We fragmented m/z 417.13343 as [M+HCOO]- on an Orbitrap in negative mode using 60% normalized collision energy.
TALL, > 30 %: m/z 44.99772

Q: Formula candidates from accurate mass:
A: C19H21ClN4O2 (-0.2 ppm), C11H22ClF5N4O2 (+0.2 ppm), C15H26ClFO7 (+0.3 ppm), C12H20F4N6OS (-0.8 ppm), C18H29O2PS2 (+1.5 ppm); 52 CHNOPSFCl formulas within 5 ppm
Q: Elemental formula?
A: C19H21ClN4O2
Q: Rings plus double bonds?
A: 11
Q: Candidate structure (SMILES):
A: CNC(=O)C1CCN(C(=O)c2cc(C)nc(-c3ccc(Cl)cc3)n2)CC1
